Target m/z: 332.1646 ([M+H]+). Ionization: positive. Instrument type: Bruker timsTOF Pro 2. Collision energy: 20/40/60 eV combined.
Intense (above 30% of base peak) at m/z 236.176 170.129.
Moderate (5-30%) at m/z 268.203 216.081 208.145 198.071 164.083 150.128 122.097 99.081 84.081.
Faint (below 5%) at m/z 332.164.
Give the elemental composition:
C14H25N3O4S
Structure, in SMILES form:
COCC1(S(=O)(=O)N2CCCC(N3CCNC3=O)C2)CCC1
